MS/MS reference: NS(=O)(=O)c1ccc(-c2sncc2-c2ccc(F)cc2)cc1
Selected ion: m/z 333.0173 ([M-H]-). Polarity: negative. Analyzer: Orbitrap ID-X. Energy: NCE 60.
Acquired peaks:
strong (>30%): 134.0404 210.0718
medium (5-30%): 57.9751 81.9750 [C3NS-] 92.0499 269.0549
weak (<5%): 61.9700 [NOS-] 77.9649 [NO2S-] 79.9804 [H2NO2S-] 117.0453 177.0047 241.0357
